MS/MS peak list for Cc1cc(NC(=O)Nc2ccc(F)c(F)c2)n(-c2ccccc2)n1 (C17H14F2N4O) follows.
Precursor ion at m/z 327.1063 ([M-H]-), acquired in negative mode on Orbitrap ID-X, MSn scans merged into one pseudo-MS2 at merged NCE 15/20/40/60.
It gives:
abundant [above 30% of base peak] at m/z 128.031 [C6H4F2N-],65.014,172.088 [C10H10N3-],88.019 [C6H2N-],92.050 [C6H6N-].
less abundant [5-30%] at m/z 108.025 [C6H3FN-],87.011.
low abundance [below 5%] at m/z 327.105 [C17H13F2N4O-].
